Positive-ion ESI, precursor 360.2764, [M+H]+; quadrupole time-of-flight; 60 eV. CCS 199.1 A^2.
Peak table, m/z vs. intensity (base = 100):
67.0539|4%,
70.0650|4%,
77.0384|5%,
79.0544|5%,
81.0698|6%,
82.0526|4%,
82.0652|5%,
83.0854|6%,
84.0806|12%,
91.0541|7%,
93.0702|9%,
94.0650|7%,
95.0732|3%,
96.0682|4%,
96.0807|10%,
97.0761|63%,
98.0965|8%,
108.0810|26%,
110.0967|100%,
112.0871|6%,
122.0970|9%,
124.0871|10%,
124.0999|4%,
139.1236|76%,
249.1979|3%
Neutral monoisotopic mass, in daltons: 359.2685. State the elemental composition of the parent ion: C20H34N5O+. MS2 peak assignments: 139.1236 C8H15N2+; 124.0871 C6H10N3+; 122.0970 C8H12N+; 110.0967 C7H12N+; 108.0810 C7H10N+; 96.0807 C6H10N+; 93.0702 C7H9+; 84.0806 C5H10N+. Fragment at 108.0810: C7H10N+. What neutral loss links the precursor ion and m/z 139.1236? C12H19N3O. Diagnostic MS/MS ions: 84.0806 = tetrahydropyridinium (piperidine type). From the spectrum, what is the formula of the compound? C20H33N5O. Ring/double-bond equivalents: 7. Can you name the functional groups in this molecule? amide; tertiary amine; piperidine; piperazine. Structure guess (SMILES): CC(C)c1nc(CN2C3CCCC2CN(C(=O)CCC2(C)CC2)C3)n[nH]1.
